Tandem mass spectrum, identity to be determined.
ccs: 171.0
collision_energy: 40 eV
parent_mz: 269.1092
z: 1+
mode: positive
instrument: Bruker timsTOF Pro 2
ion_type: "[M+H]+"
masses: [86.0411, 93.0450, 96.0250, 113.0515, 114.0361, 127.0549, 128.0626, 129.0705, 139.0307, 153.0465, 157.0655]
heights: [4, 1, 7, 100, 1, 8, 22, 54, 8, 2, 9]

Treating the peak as [M+H]+ leaves a neutral of 269.1092 - 1.0073 = 268.1019 Da.
Searched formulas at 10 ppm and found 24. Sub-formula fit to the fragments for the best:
C13H14F2N2O2 -1.5 ppm, 100%
C16H13FN2O +2.7 ppm, 100%
C6H14F2N8S -4.1 ppm, 100%
C6H11F3N8O +4.2 ppm, 96%
C13H17FN2OS -9.8 ppm, 100%
Equal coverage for C16H13FN2O and C13H14F2N2O2 in the MS/MS; the formula we report is C16H13FN2O (+2.7 ppm, RDBE 11).
Here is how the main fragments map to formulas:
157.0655 C11H9O+, loss of C5H5FN2
139.0307 C6H4FN2O+, loss of C10H10
128.0626 C10H8+, loss of C6H6FN2O
113.0515 C5H6FN2+, loss of C11H8O
96.0250 C5H3FN+, loss of C11H11NO
Substructures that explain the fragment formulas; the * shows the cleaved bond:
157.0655 *C(=O)C1C2Cc3ccccc3C21
139.0307 *C(=O)Nc1cncc(F)c1
128.0626 *C1C2Cc3ccccc3C12
113.0515 *Nc1cncc(F)c1
Compound: N-(5-fluoropyridin-3-yl)-1H,1aH,6H,6aH-cyclopropa[a]indene-1-carboxamide. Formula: C16H13FN2O. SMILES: c1ccc2c(c1)C1C(C2)C1C(=O)Nc1cncc(F)c1.
